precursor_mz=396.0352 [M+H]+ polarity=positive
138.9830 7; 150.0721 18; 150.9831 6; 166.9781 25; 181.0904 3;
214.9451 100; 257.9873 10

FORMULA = C15H13F4NO3S2
SMILES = O=S(=O)(c1ccc(C(F)(F)F)s1)N1CCOCC1c1cccc(F)c1
INSTRUMENT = Bruker timsTOF Pro 2
COLLISION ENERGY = 40 eV
CCS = 171.8
